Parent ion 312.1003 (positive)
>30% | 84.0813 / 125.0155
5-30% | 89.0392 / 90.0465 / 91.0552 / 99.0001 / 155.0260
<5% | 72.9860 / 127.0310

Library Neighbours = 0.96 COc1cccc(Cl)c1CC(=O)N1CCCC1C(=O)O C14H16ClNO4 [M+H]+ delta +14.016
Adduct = [M+H]+
Formula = C15H18ClNO4
Smiles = COc1ccc(Cl)cc1CC(=O)N1CCCCC1C(=O)O
Instrument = Bruker timsTOF Pro 2
Collision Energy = 60 eV
Ccs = 168.9
